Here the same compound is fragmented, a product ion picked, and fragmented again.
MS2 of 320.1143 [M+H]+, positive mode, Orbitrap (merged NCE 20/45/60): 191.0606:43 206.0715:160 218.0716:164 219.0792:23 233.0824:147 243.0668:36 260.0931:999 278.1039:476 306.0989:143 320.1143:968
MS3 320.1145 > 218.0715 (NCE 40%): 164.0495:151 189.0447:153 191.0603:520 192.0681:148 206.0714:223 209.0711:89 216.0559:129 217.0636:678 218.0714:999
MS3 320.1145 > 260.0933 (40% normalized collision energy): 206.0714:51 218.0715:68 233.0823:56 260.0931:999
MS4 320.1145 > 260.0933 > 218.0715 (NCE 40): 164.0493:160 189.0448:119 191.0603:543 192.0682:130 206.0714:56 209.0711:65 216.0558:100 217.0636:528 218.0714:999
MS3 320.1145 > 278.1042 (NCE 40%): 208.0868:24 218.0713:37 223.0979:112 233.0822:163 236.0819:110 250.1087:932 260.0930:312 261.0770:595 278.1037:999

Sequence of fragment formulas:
C17H14N5O2+ -(C2H4O2)-> C15H10N5+ -(CH2N2)-> C14H8N3+
C17H14N5O2+ -(C2H2O)-> C15H12N5O+
Which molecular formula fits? C17H13N5O2
Any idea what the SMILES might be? COC(=O)c1cc2c([nH]c3ccccc32)c(-c2ccnc(N)n2)n1
